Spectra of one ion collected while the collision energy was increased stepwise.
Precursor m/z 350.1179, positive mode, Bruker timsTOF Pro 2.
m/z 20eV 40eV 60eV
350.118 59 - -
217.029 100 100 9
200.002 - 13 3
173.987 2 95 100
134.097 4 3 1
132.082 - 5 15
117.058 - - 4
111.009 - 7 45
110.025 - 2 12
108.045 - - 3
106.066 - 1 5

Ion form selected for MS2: [M+H]+
Neutral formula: C16H19N3O4S
Report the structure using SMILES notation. NS(=O)(=O)c1ccc(C(=O)NCCN2CCCc3ccccc32)o1
